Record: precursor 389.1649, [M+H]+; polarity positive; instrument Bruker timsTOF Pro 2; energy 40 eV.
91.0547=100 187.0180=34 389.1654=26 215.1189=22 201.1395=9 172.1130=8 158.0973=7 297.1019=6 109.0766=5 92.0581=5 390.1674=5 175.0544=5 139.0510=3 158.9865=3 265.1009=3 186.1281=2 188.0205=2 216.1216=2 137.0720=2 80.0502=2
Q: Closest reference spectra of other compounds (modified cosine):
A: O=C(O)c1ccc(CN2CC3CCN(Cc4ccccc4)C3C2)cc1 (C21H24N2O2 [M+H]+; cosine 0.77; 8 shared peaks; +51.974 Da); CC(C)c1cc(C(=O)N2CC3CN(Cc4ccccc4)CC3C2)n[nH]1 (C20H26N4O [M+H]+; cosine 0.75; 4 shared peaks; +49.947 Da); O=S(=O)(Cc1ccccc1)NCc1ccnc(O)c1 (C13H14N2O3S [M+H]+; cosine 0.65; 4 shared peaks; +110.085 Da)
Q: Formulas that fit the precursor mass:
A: C14H27F3N4OS2 (-0.6 ppm), C19H24N4O3S (+1.8 ppm), C18H27Cl2FN4 (-5.3 ppm), C12H27ClFN6O3P (+5.5 ppm); 112 CHNOPSFCl formulas within 10 ppm
Q: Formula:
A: C19H24N4O3S
Q: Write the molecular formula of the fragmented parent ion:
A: C19H25N4O3S+
Q: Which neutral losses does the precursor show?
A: C7H8 (toluene) to 297.1019
Q: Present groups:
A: tertiary amine; sulfonamide; benzene ring; pyrrolidine; pyrazole
Q: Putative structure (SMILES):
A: C1CC2CN(S(=O)(=O)c3cnn4c3OCCC4)CC2N1Cc1ccccc1
